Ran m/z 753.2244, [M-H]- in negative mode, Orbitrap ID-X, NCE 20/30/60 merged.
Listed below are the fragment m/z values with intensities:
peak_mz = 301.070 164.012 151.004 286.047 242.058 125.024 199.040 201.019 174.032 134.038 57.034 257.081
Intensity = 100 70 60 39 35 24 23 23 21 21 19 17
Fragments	301.070 C16H13O6-, 286.047 C15H10O6-, 242.058 C14H10O4-, 174.032 C10H6O3-, 164.012 C8H4O4-, 151.004 C7H3O4-, 134.038 C8H6O2-, 125.024 C6H5O3-
Formula	C34H42O19
Rdbe	14
Groups	carboxylic acid; ester; ketone; phenol; alcohol; methoxy; glycoside
Smiles	COc1cc(C2CC(=O)c3c(O)cc(OC4OC(COC(=O)CC(C)(O)CC(=O)O)C(O)C(O)C4OC4OC(C)C(O)C(O)C4O)cc3O2)ccc1O
